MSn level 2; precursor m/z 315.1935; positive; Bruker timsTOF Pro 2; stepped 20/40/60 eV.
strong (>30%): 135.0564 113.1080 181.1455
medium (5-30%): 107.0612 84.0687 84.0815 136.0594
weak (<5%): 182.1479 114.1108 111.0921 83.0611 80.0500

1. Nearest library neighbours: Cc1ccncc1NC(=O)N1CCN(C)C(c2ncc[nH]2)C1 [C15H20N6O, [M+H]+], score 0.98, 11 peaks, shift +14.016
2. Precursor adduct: [M+H]+
3. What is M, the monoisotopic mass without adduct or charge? 314.1855
4. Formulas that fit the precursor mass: C16H22N6O (+2.3 ppm), C15H29F3OS (-9.2 ppm), C9H27N6O4P (+9.8 ppm); 24 CHNOPSFCl formulas within 10 ppm
5. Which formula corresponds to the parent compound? C16H22N6O
6. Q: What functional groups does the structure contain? tertiary amine, urea, pyridine, piperazine, imidazole
7. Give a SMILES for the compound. CCN1CCN(C(=O)Nc2cnccc2C)CC1c1ncc[nH]1
